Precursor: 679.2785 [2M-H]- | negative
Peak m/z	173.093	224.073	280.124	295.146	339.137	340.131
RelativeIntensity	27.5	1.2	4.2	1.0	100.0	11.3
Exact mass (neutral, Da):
340.1435
Formula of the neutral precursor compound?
C16H21FN2O5
Can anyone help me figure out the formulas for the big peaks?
173.093 C7H13N2O3-
Which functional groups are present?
carboxylic acid; amide; alcohol; methoxy; tertiary amine; benzene ring; pyrrolidine
Molecular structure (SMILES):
COc1ccc(CC(=O)N2CC(O)C(N(C)CC(=O)O)C2)cc1F
Instrument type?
Bruker timsTOF Pro 2
Which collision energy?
20/40/60 eV combined
CCS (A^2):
248.4
